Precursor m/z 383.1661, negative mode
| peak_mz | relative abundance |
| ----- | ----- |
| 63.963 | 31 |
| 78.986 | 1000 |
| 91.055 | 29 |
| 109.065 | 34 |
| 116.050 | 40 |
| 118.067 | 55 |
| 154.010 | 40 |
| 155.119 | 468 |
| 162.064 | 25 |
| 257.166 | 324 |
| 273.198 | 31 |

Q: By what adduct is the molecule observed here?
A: [M+HCOO]-
Q: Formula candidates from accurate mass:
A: C14H25ClF2N4O (-1.8 ppm), C17H26N2O3S (+4.4 ppm), C22H26OS (-7.5 ppm), C14H28ClFN4S (-8.4 ppm), C10H23FN8O2S (+8.9 ppm); 41 CHNOPSFCl formulas within 10 ppm
Q: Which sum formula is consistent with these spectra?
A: C17H26N2O3S
Q: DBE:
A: 6
Q: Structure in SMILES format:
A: CS(=O)(=O)Cc1ccccc1CNC(=O)CCC1CCNCC1
Q: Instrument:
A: Bruker timsTOF Pro 2
Q: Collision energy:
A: 40 eV
Q: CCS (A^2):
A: 188.9
